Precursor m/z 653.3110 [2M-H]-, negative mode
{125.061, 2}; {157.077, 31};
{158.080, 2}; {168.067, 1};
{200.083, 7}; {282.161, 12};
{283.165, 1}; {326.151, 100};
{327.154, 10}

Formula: C18H21N3O3
Fragments: 326.151 C18H20N3O3-; 282.161 C17H20N3O-; 200.083 C11H10N3O-; 157.077 C10H9N2-
Smiles: Cc1nc2ccc(C(=O)NC3CCC(C(=O)O)CC3)cc2nc1C
Instrument: Bruker timsTOF Pro 2
Collision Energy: 60 eV
Ccs: 245.2
